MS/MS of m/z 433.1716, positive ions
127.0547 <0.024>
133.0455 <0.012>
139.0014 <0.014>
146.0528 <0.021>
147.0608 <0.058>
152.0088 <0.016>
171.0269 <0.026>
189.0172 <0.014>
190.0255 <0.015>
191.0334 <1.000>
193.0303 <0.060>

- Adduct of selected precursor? [M+H]+
- Candidate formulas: C21H25FN4O3S (+2.7 ppm), C10H25ClF4N8O4 (+4.6 ppm), C25H30Cl2O2 (+4.7 ppm), C21H22F2N4O4 (+7.9 ppm); 193 CHNOPSFCl formulas within 10 ppm
- Which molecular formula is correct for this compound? C21H25FN4O3S
- Suggested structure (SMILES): CC(=O)NCC(=O)NCC(=O)N1CCN(Cc2ccc(-c3ccccc3F)s2)CC1
- Instrument: Bruker timsTOF Pro 2
- CE: 60 eV
- CCS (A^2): 197.6
